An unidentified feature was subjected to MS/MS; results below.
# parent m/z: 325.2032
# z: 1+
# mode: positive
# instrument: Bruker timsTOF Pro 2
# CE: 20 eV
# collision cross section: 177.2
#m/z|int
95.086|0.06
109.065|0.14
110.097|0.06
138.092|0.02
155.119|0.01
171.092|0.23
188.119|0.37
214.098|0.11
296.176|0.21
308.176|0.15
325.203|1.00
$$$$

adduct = [M+H]+
formula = C19H24N4O
smiles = O=C(NCCc1ccnn1-c1ccccc1)C1NCC12CCCC2
